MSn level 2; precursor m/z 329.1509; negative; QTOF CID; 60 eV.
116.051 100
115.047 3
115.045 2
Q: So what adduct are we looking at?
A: [M-H]-
Q: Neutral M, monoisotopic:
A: 330.1580
Q: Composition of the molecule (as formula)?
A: C18H22N2O4
Q: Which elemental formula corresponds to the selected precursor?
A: C18H21N2O4-
Q: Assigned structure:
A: CC1CN(C(=O)C(C)OC(=O)c2cc3ccccc3[nH]2)CC(C)O1
